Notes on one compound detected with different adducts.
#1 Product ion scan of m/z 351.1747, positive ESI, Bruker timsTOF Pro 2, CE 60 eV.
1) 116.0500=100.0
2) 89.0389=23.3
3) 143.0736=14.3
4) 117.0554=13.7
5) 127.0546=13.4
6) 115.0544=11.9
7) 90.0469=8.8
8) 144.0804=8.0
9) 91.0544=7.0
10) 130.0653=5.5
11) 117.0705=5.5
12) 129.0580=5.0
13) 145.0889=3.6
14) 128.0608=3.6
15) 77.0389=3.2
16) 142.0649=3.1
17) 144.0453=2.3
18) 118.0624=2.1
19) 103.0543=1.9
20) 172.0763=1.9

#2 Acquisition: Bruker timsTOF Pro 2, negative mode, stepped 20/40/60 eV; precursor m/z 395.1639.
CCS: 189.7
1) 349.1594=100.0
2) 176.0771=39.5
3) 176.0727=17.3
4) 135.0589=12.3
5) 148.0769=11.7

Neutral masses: 350.1674 from 351.1747 as [M+H]+; 350.1657 from 395.1639 as [M+HCOO]-.
{"formula": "C18H26N2O3S", "fragments": "from the [M+H]+ precursor, 143.0736 C10H9N+, 127.0546 C10H7+, 116.0500 C8H6N+, 90.0469 C7H6+, 89.0389 C7H5+", "smiles": "CCCCS(=O)(=O)N(Cc1ccc(C(=O)NC2CC2)cc1)C1CC1"}
